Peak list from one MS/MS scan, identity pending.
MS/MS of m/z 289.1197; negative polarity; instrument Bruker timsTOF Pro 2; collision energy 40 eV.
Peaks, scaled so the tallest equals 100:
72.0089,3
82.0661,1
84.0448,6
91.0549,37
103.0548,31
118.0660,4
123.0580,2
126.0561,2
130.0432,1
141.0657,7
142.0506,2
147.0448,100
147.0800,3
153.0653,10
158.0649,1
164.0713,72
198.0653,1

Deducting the [M-H]- adduct from the precursor gives 289.1197 + 1.0073 = 290.1270 Da.
28 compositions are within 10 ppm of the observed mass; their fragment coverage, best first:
C8H18N8O2S -1.3 ppm, 100%
C8H15FN8O3 +6.4 ppm, 100%
C15H18N2O4 +1.1 ppm, 99%
C9H19N6O3P +4.7 ppm, 99%
C13H17F3N2O2 +9.5 ppm, 99%
Candidate C15H18N2O4 preferred (+1.1 ppm, RDBE 8); candidates such as C8H18N8O2S achieve the same coverage only with more heteroatom kinds.
Observed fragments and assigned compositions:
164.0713 C9H10NO2-, loss of C6H7NO2
153.0653 C7H9N2O2-, loss of C8H8O2
147.0448 C9H7O2-, loss of C6H10N2O2
141.0657 C6H9N2O2-, loss of C9H8O2
118.0660 C8H8N-, loss of C7H9NO4
103.0548 C8H7-, loss of C7H10N2O4
91.0549 C7H7-, loss of C8H10N2O4
84.0448 C4H6NO-, loss of C11H11NO3
72.0089 C2H2NO2-, loss of C13H15NO2
Structural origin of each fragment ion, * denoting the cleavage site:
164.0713 *NC(Cc1ccccc1)C(=O)O
153.0653 *C(*)NC(=O)CN1CCCC1=O
147.0448 *C(Cc1ccccc1)C(=O)O
141.0657 *NC(=O)CN1CCCC1=O
ID: O=C(CN1CCCC1=O)NC(Cc1ccccc1)C(=O)O  FORMULA: C15H18N2O4
